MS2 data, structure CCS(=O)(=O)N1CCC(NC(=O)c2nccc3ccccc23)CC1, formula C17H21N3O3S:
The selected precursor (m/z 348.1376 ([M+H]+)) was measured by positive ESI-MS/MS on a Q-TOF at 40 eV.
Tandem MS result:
84.0816 34
112.1124 5
122.0276 19
128.0501 100
146.0607 5
155.0612 3
156.0453 7
176.0748 11
CCS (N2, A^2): 174.2
